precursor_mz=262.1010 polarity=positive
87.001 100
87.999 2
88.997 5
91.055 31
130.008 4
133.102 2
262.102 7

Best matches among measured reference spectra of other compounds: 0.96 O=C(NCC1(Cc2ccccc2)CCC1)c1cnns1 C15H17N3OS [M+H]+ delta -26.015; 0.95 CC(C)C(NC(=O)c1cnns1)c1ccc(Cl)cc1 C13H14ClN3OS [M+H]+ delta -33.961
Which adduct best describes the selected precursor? [M+H]+
Formulas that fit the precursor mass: C13H15N3OS (+0.5 ppm), C14H16NO2P (+7.1 ppm), C9H15N3O6 (-9.0 ppm), C13H12FN3O2 (+9.1 ppm), C5H11F4N7O (-9.2 ppm); 23 CHNOPSFCl formulas within 10 ppm
Anyone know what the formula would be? C13H15N3OS
Major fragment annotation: 130.008 C3H4N3OS+, 91.055 C7H7+, 87.001 C2H3N2S+
Give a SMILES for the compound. CCCC(NC(=O)c1cnns1)c1ccccc1
Which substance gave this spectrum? N-(1-phenylbutyl)-1,2,3-thiadiazole-5-carboxamide
Which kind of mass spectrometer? Bruker timsTOF Pro 2
Which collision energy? stepped 20/40/60 eV
CCS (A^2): 165.2
